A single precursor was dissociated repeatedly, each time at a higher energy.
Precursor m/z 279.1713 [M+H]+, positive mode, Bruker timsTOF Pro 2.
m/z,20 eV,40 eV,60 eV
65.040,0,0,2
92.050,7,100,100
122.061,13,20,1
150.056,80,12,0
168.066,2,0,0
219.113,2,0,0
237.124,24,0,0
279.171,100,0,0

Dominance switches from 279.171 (C15H23N2O3+) to 92.050 (C6H6N+) across the collision energy range.
FORMULA	C15H22N2O3
SMILES	COc1cc(C)cnc1C(=O)N1CCC(OC(C)C)C1
NAME	3-methoxy-5-methyl-2-[(3R)-3-(propan-2-yloxy)pyrrolidine-1-carbonyl]pyridine
